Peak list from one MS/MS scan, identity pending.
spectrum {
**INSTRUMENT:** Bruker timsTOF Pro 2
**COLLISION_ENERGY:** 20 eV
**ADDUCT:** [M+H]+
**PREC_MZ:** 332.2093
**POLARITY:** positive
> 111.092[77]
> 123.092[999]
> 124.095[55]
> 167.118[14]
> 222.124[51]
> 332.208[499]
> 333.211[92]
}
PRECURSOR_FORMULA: C17H26N5O2+
Empirical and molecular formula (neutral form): C17H25N5O2
Anyone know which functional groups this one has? amide, pyrazole
Write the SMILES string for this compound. Cc1nn(C)c(C)c1CNC(=O)C1CCCOC1c1ccnn1C
